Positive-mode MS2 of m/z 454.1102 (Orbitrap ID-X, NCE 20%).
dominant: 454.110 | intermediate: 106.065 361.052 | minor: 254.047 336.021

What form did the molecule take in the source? [M+H]+. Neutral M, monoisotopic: 453.1028. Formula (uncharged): C19H23N3O6S2. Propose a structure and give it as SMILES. COc1ccc(N2C(=O)C(C)CS2(=O)=O)cc1S(=O)(=O)N(C)CCc1ccncc1.
